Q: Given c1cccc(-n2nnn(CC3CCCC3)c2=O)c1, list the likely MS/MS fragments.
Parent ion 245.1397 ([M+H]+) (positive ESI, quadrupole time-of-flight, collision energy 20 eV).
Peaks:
(83.0861;4) = C6H11+
(92.0503;3)
(107.0611;5)
(120.0451;3)
(135.0559;20)
(163.0621;100) = C7H7N4O+
(245.1404;11) = C13H17N4O+
CCS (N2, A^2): 156.9
